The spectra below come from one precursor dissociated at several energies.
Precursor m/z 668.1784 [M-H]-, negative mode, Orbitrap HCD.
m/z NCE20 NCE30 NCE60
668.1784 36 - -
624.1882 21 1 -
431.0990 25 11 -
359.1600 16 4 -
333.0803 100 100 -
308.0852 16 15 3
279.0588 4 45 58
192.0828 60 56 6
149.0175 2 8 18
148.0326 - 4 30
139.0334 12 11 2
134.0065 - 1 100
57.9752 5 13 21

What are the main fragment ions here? 624.1882 C34H31FN5O2S2-; 192.0828 C11H11FNO-; 149.0175 C7H5N2S-; 139.0334 C6H7N2S-; 134.0065 C7H4NS-. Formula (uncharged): C35H32FN5O4S2. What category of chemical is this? Tetrahydroisoquinolines. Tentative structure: CN(C)CC#Cc1ccc(OCCCc2sc(N3CCc4cccc(C(=O)Nc5nc6ccccc6s5)c4C3)nc2C(=O)O)c(F)c1.
